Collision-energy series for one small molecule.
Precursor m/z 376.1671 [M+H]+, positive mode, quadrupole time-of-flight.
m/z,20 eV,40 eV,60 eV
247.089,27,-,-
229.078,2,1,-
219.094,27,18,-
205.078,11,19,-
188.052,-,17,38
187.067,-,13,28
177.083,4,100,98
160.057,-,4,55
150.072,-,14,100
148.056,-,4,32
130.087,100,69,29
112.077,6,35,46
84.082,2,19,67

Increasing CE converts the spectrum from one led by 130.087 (C6H12NO2+) to one led by 150.072 (C9H9FN+).
FORMULA: C19H22FN3O4
SMILES: CC(=O)NC(Cc1c[nH]c2cc(F)ccc12)C(=O)N1CCCC(C(=O)O)C1
NAME: 1-[2-acetamido-3-(6-fluoro-1H-indol-3-yl)propanoyl]piperidine-3-carboxylic acid
